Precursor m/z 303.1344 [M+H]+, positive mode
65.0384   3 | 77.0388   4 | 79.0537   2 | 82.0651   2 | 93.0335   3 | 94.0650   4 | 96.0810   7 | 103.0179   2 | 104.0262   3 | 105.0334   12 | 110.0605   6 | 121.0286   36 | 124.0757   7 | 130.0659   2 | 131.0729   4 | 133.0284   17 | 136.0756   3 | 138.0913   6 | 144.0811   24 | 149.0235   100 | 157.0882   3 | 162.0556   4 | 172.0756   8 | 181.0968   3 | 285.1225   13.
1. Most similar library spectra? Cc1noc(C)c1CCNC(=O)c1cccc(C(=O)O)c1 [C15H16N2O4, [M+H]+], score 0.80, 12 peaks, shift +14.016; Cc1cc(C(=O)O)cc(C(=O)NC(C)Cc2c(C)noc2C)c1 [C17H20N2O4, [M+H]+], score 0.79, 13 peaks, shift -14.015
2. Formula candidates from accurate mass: C9H18N8O2S (-0.7 ppm), C16H18N2O4 (+1.5 ppm), C13H19FN2O5 (-2.2 ppm); 41 CHNOPSFCl formulas within 10 ppm
3. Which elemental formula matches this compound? C16H18N2O4
4. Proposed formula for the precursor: C16H19N2O4+
5. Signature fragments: 105.0334 = benzoyl, 77.0388 = phenyl
6. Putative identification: 3-{[3-(3,5-dimethyl-1,2-oxazol-4-yl)propyl]carbamoyl}benzoic acid
7. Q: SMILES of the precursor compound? Cc1noc(C)c1CCCNC(=O)c1cccc(C(=O)O)c1
8. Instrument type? Bruker timsTOF Pro 2
9. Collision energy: 40 eV
10. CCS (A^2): 160.3
